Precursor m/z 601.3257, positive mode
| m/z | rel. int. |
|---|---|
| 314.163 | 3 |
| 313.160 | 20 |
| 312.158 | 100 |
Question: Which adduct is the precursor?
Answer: [2M+Na]+
Question: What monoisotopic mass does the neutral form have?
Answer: 289.1678
Question: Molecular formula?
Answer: C17H23NO3
Question: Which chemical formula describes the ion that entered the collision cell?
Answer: C34H46N2NaO6+
Question: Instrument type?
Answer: Bruker timsTOF Pro 2
Question: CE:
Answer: 20 eV
Question: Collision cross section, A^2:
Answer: 252.2
